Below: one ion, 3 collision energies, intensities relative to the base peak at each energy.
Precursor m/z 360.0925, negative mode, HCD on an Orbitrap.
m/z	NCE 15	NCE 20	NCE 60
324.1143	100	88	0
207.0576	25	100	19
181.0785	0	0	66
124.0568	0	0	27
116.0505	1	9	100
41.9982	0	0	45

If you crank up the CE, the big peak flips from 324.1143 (C18H15FN3O2-) to 116.0505 (C8H6N-).
Adduct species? [M+Cl]-. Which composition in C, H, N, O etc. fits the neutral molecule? C18H16FN3O2. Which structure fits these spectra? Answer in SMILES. Cc1ccc(NC(=O)CNC(=O)c2c[nH]c3ccccc23)cc1F.
